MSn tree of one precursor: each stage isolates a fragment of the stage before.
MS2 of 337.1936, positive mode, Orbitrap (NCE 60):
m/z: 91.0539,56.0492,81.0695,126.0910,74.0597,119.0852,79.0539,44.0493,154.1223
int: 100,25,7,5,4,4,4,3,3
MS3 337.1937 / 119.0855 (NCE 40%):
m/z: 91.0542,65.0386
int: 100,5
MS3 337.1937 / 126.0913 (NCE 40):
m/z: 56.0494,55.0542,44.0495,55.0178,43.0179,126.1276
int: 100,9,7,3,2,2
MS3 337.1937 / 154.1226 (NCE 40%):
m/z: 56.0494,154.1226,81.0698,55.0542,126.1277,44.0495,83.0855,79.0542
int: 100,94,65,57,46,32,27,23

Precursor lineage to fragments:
C18H29N2O2S+, minus C9H18N2O2S gives C9H11+
C18H29N2O2S+, minus C11H17NOS gives C7H12NO+
C18H29N2O2S+, minus C9H13NOS gives C9H16NO+
{"adduct": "[M+H]+", "formula": "C18H28N2O2S", "smiles": "CN=S1(=O)CCC2(CC1)CN(CC(C)c1ccccc1)CCO2"}
